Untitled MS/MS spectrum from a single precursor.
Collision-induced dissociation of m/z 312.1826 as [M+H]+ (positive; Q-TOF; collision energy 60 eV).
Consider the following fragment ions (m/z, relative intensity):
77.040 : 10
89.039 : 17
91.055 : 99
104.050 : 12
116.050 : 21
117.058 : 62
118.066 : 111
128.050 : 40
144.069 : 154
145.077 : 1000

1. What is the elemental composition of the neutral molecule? C17H21N5O
2. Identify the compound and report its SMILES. c1cc(CN2CC(OC)CC2c2ncc[nH]2)cc2ncn(C)c12
